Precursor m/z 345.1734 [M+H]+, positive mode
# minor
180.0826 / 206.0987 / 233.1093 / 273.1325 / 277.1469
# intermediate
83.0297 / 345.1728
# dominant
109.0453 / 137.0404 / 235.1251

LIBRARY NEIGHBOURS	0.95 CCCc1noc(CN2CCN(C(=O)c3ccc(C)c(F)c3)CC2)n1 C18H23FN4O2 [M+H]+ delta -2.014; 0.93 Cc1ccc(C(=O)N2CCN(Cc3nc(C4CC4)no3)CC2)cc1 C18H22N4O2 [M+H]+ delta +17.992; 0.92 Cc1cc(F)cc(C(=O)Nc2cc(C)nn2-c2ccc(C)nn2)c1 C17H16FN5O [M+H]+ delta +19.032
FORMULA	C18H21FN4O2
FRAGMENTS	235.1251 C13H16FN2O+, 180.0826 C10H11FNO+, 137.0404 C8H6FO+, 109.0453 C7H6F+
SMILES	c1(C)ccc(F)cc1C(=O)N1CCN(Cc2noc(C3CC3)n2)CC1
NAME	1-[(5-cyclopropyl-1,2,4-oxadiazol-3-yl)methyl]-4-(5-fluoro-2-methylbenzoyl)piperazine
INSTRUMENT	Bruker timsTOF Pro 2
COLLISION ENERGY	stepped 20/40/60 eV
CCS	190.0
